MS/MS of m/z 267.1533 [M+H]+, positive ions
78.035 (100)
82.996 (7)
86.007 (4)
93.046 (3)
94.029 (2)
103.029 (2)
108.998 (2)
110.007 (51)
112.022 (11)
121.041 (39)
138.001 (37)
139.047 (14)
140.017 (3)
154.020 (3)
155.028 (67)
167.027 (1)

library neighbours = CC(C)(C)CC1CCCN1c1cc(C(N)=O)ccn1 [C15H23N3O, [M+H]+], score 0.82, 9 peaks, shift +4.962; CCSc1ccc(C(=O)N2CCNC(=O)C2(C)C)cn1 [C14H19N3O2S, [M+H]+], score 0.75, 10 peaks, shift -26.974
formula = C14H22N2OS
fragments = 155.028 C6H7N2OS+, 138.001 C6H4NOS+, 121.041 C6H5N2O+, 110.007 C5H4NS+, 78.035 C5H4N+
name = N-(3,3-dimethylbutan-2-yl)-6-(ethylsulfanyl)pyridine-3-carboxamide
smiles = CCSc1ccc(C(=O)NC(C)C(C)(C)C)cn1
instrument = Bruker timsTOF Pro 2
collision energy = 60 eV
ccs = 172.6
